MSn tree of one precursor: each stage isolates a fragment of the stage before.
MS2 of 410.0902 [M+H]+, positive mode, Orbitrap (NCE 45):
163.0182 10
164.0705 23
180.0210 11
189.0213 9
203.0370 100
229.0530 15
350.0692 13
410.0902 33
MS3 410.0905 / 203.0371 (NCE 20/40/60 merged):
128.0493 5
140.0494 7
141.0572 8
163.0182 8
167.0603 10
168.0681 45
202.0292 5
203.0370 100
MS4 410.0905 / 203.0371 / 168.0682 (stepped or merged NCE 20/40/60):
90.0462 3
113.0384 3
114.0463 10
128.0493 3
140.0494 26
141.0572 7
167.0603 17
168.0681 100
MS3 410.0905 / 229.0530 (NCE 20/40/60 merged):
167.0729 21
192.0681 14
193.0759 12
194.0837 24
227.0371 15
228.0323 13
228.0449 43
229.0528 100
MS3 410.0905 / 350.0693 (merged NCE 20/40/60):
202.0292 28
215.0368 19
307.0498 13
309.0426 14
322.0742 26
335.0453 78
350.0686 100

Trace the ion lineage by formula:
C21H17ClN3O4+, minus C2H4O2 gives C19H13ClN3O2+
formula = C21H16ClN3O4
smiles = c1(Cl)ccc2c(-n3nc(C(=O)O)cc3-c3c(OC)cccc3OC)ccnc2c1
